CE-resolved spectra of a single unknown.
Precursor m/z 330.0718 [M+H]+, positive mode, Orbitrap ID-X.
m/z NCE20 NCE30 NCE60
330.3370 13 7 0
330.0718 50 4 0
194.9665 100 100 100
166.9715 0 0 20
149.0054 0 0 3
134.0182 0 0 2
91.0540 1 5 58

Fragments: 194.9665 C9H4ClOS+; 166.9715 C8H4ClS+; 91.0540 C7H7+
Formula: C18H16ClNOS
Smiles: O=C(NCCCc1ccccc1)c1sc2ccccc2c1Cl
Name: 3-chloro-N-(3-phenylpropyl)-1-benzothiophene-2-carboxamide
